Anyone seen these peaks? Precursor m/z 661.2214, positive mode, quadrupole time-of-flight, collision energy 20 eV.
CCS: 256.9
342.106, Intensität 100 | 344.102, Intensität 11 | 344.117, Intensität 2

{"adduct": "[2M+Na]+", "formula": "C16H18FN3OS"}
